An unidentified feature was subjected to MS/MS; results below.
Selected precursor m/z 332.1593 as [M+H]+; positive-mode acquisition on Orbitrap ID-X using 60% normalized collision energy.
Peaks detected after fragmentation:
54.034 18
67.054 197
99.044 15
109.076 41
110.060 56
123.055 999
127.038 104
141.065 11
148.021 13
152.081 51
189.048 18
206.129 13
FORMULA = C17H21N3O4
SMILES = Cc1cc(C(=O)N2CCC(Oc3cc(C)oc(=O)c3)CC2)n(C)n1
